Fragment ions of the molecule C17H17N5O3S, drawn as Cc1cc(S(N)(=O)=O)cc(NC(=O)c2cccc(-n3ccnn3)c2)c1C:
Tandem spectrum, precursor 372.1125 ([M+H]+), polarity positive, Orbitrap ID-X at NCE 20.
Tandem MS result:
291.1245 -> 100 [C17H15N4O+]
372.1124 -> 85 [C17H18N5O3S+]
262.1104 -> 75
263.1183 -> 69
281.0749 -> 67
248.0948 -> 41
245.1079 -> 24
292.0671 -> 21
276.0903 -> 17
194.0272 -> 16 [C9H8NO2S+]
144.0447 -> 13 [C9H6NO+]
223.0998 -> 12
327.0805 -> 11
297.0700 -> 11
355.0860 -> 10 [C17H15N4O3S+]
309.0696 -> 9
